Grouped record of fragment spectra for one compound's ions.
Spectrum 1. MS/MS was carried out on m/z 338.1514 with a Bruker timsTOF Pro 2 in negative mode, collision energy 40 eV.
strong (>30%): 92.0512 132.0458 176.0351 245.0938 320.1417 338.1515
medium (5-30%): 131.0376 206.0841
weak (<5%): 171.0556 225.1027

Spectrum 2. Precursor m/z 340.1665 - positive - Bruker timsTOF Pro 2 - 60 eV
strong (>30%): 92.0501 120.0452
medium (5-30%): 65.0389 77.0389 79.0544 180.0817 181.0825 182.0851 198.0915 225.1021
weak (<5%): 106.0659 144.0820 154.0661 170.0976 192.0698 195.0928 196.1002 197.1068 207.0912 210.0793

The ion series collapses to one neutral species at 339.1587 from 338.1514 as [M-H]-; 339.1592 from 340.1665 as [M+H]+.
What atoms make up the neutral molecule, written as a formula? C19H21N3O3
Major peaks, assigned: from the [M-H]- precursor, 320.1417 C19H18N3O2-, 245.0938 C13H13N2O3-, 132.0458 C8H6NO-, 131.0376 C8H5NO-, 92.0512 C6H6N-
Structure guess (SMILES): C1CN(C(=O)c2ccc(C)c(NC(=O)c3cncc(C)c3)c2)CCO1
Best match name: 5-methyl-N-[2-methyl-5-(morpholine-4-carbonyl)phenyl]pyridine-3-carboxamide
